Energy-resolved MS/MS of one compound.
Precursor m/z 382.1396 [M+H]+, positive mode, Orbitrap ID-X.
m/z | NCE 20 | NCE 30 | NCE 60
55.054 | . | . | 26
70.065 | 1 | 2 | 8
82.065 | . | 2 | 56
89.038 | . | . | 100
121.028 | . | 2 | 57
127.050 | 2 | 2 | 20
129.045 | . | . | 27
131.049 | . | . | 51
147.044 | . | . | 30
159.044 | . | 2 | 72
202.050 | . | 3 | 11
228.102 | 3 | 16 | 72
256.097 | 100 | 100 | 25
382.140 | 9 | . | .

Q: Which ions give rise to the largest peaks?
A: 256.097 C15H14NO3+; 228.102 C14H14NO2+; 202.050 C11H8NO3+; 147.044 C9H7O2+; 131.049 C9H7O+; 129.045 C8H5N2+; 127.050 C5H7N2O2+; 82.065 C5H8N+
Q: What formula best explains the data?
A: C20H19N3O5
Q: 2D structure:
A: COc1cncc(OC2CCCN(C(=O)c3cc(=O)c4ccccc4o3)C2)n1
